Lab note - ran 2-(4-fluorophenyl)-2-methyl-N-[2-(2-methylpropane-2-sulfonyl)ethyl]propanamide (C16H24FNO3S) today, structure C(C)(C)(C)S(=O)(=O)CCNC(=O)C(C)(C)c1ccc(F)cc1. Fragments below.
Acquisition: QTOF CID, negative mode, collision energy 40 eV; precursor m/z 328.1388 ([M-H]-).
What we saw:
121.033 100
63.963 63
78.986 24
135.048 4
